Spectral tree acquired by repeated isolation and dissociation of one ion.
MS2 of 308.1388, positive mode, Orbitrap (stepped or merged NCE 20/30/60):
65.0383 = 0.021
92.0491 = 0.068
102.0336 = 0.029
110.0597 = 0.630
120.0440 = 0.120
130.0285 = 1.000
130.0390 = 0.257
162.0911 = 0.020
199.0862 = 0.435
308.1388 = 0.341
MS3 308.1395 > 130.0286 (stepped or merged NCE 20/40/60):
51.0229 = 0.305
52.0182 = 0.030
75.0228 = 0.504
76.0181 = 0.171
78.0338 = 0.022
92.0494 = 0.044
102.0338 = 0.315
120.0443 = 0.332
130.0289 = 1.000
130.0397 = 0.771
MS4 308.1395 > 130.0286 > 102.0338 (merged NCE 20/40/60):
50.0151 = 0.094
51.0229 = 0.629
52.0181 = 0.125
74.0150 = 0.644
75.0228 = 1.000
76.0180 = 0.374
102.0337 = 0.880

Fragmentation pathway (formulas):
C18H18N3O2+ -(C10H14N2O)-> C8H4NO+ -(CO)-> C7H4N+
What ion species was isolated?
[M+H]+
What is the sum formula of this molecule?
C18H17N3O2
Suggested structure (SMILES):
Cc1cccc(OC2CCN(C(=O)c3ccc(C#N)cc3)C2)n1
